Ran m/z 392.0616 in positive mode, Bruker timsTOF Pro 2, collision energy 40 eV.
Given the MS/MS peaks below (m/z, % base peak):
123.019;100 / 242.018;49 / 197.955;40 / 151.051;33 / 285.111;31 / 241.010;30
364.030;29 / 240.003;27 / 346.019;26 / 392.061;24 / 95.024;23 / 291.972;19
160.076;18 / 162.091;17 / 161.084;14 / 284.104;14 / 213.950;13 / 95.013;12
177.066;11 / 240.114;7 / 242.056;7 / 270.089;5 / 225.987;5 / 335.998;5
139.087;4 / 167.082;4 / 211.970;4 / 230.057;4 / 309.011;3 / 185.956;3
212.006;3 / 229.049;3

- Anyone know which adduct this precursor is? [M+H]+
- Empirical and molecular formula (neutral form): C17H18BrN3O3
- Tentative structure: CCn1nc(C(=O)N2CC(C)(C)Oc3cc(Br)ccc32)ccc1=O
